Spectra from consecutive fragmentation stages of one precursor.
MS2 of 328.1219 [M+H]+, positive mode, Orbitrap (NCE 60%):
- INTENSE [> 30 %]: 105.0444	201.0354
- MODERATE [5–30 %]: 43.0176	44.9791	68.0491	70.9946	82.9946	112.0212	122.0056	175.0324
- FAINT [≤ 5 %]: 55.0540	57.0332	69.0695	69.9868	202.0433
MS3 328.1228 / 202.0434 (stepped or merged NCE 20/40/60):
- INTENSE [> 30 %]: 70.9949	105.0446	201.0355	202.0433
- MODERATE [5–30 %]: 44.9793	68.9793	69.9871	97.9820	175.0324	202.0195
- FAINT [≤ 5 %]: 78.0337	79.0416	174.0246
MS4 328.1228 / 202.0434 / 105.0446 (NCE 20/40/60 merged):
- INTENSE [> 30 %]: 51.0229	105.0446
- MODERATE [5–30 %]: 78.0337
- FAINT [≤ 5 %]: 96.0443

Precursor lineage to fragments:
C16H18N5OS+, minus C6H10N2O gives C10H8N3S+, minus C4H3NS gives C6H5N2+
FORMULA: C16H17N5OS
SMILES: CCC1(Cn2cc(-c3csc(-c4ccccn4)n3)nn2)COC1
